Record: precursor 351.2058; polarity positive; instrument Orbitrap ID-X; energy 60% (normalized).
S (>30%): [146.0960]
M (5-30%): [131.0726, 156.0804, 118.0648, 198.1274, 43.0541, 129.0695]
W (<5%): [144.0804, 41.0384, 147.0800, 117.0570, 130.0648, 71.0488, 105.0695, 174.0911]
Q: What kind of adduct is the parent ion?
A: [M+H]+
Q: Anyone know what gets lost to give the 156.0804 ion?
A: C11H17NO2
Q: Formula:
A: C22H26N2O2
Q: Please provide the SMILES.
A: CC(=O)N(c1ccccc1)C1CC(C)N(C(=O)C(C)C)c2ccccc21
